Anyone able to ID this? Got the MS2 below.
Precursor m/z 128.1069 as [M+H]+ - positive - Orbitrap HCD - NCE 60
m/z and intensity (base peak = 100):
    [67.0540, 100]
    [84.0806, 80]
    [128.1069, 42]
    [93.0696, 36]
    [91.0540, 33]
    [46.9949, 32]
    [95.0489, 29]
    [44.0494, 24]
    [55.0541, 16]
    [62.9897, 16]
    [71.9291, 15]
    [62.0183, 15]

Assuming [M+H]+, subtracting the adduct gives 128.1069 - 1.0073 = 127.0996 Da for the neutral.
Within 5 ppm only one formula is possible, C7H13NO, with an error of -0.7 ppm and RDBE 2.
Given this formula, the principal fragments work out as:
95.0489 C6H7O+, loss of CH7N
93.0696 C7H9+, loss of H5NO
84.0806 C5H10N+, loss of C2H4O; tetrahydropyridinium (piperidine type)
67.0540 C5H7+, loss of C2H7NO
55.0541 C4H7+, loss of C3H7NO
44.0494 C2H6N+, loss of C5H8O
Class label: Alkaloids and derivatives > Tropane alkaloids
Literature-reported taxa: Morus alba, Forsythia koreana
The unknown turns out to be Nortropine; its formula is C7H13NO and its SMILES is OC1CC2CCC(C1)N2.
